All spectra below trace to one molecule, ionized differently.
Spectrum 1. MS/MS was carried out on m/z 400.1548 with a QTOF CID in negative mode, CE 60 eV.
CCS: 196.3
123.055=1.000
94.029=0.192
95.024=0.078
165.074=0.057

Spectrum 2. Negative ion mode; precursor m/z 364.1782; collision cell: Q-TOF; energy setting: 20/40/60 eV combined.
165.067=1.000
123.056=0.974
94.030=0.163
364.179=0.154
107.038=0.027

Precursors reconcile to 365.1854 from 400.1548 as [M+Cl]-, 365.1855 from 364.1782 as [M-H]-.
Formula	C20H23N5O2
Fragments	from the [M+Cl]- precursor, 123.055 C6H7N2O-, 94.029 C5H4NO-
Smiles	CC(=O)NCc1cc(OC2CCN(Cc3cccc4cn[nH]c34)C2)ccn1
